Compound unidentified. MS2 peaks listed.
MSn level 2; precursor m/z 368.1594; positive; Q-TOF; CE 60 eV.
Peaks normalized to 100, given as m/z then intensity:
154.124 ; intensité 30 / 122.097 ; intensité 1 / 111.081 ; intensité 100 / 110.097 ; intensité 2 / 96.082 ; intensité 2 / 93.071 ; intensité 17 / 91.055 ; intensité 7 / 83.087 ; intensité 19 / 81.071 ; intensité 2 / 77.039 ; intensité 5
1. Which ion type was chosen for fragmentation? [M+H]+
2. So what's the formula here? C18H20F3N3O2
3. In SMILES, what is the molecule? C1CN(Cc2nc(-c3cccc(C(F)(F)F)c3)no2)CC12CCCOC2
4. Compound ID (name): 2-({3-[3-(trifluoromethyl)phenyl]-1,2,4-oxadiazol-5-yl}methyl)-7-oxa-2-azaspiro[4.5]decane
